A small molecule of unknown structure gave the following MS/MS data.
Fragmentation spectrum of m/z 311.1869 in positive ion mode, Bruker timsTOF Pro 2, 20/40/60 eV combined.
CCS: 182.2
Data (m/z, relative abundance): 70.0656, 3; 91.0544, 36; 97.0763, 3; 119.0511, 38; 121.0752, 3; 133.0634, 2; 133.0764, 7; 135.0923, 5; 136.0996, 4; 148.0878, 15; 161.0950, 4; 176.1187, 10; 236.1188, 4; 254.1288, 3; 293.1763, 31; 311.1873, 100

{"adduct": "[M+H]+", "fragments": "293.1763 C18H21N4+, 176.1187 C10H14N3+, 148.0878 C8H10N3+, 119.0511 C8H7O+, 91.0544 C7H7+", "formula": "C18H22N4O", "rdbe": "10", "smiles": "Cc1cccc(C(=O)Nc2ccc(N3CCN(C)CC3)cn2)c1"}
